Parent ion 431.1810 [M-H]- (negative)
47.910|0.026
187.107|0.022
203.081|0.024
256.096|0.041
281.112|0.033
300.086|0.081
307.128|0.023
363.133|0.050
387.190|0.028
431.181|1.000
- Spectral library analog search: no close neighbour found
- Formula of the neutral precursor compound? C22H28N2O7
- Fragment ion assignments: 363.133 C21H19N2O4-; 300.086 C16H14NO5-; 256.096 C15H14NO3-
- Structural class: Organic acids and derivatives / Carboxylic acids and derivatives
- Proposed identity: EiM07-28458
- Top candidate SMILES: c1(O)ccc2c(C)c(CCC(=O)NCC(=O)NC(CC(C)C)C(=O)O)c(=O)oc2c1C
- Instrument: Orbitrap ID-X
- Energy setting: 20% (normalized)
